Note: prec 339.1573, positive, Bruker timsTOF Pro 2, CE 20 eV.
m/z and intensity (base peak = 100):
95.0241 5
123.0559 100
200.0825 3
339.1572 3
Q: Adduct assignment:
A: [M+H]+
Q: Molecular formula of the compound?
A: C17H18N6O2
Q: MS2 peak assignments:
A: 200.0825 C11H10N3O+; 123.0559 C6H7N2O+; 95.0241 C4H3N2O+
Q: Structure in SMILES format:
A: CCn1cc(C(=O)Nc2cc(C(N)=O)ccc2-n2cc(C)cn2)cn1
